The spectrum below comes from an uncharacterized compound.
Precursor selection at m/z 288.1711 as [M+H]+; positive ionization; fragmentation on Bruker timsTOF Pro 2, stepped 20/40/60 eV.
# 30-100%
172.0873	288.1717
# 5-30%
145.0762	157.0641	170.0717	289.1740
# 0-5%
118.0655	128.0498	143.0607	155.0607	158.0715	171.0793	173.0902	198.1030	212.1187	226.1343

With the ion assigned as [M+H]+, the free molecule has mass 288.1711 - 1.0073 = 287.1638.
13 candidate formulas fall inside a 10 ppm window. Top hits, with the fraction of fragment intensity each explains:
C7H23FN7O2P +1.2 ppm, 77%
C16H21N3O2 +1.6 ppm, 85%
C9H18FN9O +6.9 ppm, 62%
Fragment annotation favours C16H21N3O2, with a +1.6 ppm error and RDBE of 8.
Fragment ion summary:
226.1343 C14H16N3+, loss of C2H6O2
172.0873 C10H10N3+, loss of C6H12O2
170.0717 C10H8N3+, loss of C6H14O2
145.0762 C9H9N2+, loss of C7H13NO2
143.0607 C9H7N2+, loss of C7H15NO2
For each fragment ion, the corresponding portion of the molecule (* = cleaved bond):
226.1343 *C1CCN(c2ncnc3cccc(C)c23)CC1
145.0762 *c1ncnc2cccc(C)c12
143.0607 *c1ncnc2cccc(C)c12
Assigned: 2-{[1-(5-methylquinazolin-4-yl)piperidin-4-yl]oxy}ethan-1-ol / C16H21N3O2 / Cc1cccc2ncnc(N3CCC(OCCO)CC3)c12
